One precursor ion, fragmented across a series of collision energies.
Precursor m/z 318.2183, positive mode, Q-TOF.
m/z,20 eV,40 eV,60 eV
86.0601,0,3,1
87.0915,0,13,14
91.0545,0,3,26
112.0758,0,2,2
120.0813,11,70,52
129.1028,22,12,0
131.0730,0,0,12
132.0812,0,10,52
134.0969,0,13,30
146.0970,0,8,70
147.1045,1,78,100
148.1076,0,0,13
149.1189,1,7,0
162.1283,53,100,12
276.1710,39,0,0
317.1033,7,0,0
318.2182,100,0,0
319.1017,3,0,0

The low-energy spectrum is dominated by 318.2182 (C18H28N3O2+), the high-energy spectrum by 147.1045 (C10H13N+).
ADDUCT: [M+H]+
FRAGMENTS: 276.1710 C15H22N3O2+; 162.1283 C11H16N+; 147.1045 C10H13N+; 146.0970 C10H12N+; 134.0969 C9H12N+; 132.0812 C9H10N+; 131.0730 C9H9N+; 129.1028 C6H13N2O+
FORMULA: C18H27N3O2
NAME: 1-(4-acetylpiperazin-1-yl)-2-{[2-methyl-6-(propan-2-yl)phenyl]amino}ethan-1-one
SMILES: CC(=O)N1CCN(C(=O)CNc2c(C)cccc2C(C)C)CC1
